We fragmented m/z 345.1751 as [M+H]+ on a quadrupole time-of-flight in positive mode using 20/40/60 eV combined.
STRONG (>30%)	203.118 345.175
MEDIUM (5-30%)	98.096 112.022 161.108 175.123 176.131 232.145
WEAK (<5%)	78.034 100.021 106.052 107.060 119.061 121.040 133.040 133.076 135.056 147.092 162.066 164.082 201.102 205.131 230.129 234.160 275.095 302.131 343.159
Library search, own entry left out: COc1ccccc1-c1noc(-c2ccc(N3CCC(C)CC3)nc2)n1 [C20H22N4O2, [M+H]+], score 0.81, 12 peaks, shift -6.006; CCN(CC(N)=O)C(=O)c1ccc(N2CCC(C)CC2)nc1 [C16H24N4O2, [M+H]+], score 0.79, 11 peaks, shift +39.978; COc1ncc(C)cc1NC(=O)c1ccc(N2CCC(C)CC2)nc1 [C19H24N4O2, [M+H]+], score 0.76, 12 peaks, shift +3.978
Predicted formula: C18H24N4OS
SMILES: O=C(c1ccc(N2CCC(C)CC2)nc1)N(C)Cc1cnc(C)s1
